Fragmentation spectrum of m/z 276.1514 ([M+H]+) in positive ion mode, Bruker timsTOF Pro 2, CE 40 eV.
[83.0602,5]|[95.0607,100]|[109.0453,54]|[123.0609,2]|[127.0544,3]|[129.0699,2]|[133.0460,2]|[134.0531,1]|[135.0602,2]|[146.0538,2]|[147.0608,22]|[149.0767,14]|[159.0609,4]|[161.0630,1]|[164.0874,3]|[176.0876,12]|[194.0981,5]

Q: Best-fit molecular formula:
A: C15H18FN3O
Q: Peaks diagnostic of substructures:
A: 109.0453 = fluorobenzyl
Q: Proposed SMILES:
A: c1cc(F)ccc1C1CC(O)CN1Cc1nccn1C
